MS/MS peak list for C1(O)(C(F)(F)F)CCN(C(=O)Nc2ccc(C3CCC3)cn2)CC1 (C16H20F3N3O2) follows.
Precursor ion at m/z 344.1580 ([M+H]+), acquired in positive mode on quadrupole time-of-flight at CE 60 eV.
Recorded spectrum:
[147.0562, 100] [104.0502, 38] [132.0627, 9](C6H8F2N+) [175.0875, 8](C7H12FN2O2+) [152.0693, 7](C6H9F3N+) [78.0354, 5] [77.0394, 4] [115.0363, 4](C3H6F3O+)
CCS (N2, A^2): 181.2
